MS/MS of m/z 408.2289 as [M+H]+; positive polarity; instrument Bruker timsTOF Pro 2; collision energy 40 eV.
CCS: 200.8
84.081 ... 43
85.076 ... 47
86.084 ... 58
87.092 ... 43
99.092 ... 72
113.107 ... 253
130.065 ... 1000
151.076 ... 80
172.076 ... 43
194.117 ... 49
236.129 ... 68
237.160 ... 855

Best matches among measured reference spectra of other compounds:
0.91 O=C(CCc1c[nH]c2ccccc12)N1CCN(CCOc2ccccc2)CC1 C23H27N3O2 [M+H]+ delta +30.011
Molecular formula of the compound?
C24H29N3O3
Q: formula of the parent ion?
C24H30N3O3+
Output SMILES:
COc1ccc(OCCN2CCN(C(=O)CCc3c[nH]c4ccccc34)CC2)cc1
